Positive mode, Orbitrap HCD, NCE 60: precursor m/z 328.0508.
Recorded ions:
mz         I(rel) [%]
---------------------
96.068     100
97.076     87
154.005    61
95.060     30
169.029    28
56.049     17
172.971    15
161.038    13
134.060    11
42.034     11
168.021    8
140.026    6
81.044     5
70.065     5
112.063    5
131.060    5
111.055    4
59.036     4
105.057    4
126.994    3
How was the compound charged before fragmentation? [M+H]+. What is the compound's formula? C13H14ClN3O3S. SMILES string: Cc1n[nH]c(C)c1S(=O)(=O)N1CCOc2ccc(Cl)cc21.
